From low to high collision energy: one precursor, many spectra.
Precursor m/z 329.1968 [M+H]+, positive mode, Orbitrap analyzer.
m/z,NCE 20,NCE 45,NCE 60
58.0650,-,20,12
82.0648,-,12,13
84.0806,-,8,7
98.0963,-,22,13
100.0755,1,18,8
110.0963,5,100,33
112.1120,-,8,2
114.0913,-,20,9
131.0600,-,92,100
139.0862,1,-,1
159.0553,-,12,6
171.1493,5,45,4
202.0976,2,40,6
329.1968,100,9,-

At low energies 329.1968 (C18H25N4O2+) dominates the spectrum; 131.0600 (C8H7N2+) does so at high energies.
{"fragments": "202.0976 C11H12N3O+; 171.1493 C9H19N2O+; 159.0553 C9H7N2O+; 131.0600 C8H7N2+; 114.0913 C6H12NO+; 110.0963 C7H12N+; 100.0755 C5H10NO+; 98.0963 C6H12N+", "formula": "C18H24N4O2", "smiles": "CCN1CCC2OCCN(C(=O)Cc3ccc4cn[nH]c4c3)C2C1"}
